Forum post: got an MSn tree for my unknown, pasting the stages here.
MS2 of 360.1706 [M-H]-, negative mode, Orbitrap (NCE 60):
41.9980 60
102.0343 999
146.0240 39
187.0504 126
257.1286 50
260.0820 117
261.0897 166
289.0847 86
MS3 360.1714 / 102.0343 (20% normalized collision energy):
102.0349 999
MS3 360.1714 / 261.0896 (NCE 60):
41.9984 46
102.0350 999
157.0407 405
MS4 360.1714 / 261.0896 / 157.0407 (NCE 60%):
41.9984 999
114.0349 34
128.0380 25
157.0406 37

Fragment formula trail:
C22H22N3O2-, minus C15H18N2O2 gives C7H4N-
C22H22N3O2-, minus C6H11O gives C16H11N3O-, minus C7H6N gives C9H5N2O-
Q: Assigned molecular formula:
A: C22H23N3O2
Q: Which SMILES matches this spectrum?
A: CC(C)CCN1C(=O)CCc2cc(NC(=O)c3ccc(C#N)cc3)ccc21
